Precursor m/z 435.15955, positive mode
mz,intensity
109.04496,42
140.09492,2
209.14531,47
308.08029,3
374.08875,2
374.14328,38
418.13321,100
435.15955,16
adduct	[M+H]+
formula	C21H24ClFN4O3
neutral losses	H3N (ammonia) to 418.13321
class	Benzene and substituted derivatives / N-phenylureas
smiles	CC1CN(Cc2ccc(F)cc2)CCN1C(=O)COc1ccc(Cl)cc1NC(N)=O
instrument	Orbitrap ID-X
collision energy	NCE 15%
